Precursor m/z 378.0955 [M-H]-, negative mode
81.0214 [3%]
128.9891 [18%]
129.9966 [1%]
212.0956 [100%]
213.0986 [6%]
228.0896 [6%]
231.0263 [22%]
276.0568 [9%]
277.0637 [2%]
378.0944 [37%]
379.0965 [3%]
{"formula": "C17H21N3O3S2", "precursor_ion": "C17H20N3O3S2-", "groups": "amide, sulfonamide, thioether, benzene ring", "smiles": "Cc1cccc(NC(=O)c2cc(S(=O)(=O)N3CCSCC3)c[nH]2)c1C", "instrument": "Bruker timsTOF Pro 2", "collision_energy": "40 eV", "ccs": "195.7"}
